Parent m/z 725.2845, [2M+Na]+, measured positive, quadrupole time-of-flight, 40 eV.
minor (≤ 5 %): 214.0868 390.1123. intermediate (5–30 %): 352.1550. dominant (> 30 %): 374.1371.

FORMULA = C21H21NO4
FRAGMENTS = 374.1371 C21H21NNaO4+
SMILES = COc1ccc(OC)c(C2CCCN2C(=O)c2cc3ccccc3o2)c1
NAME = 1-(1-benzofuran-2-carbonyl)-2-(2,5-dimethoxyphenyl)pyrrolidine
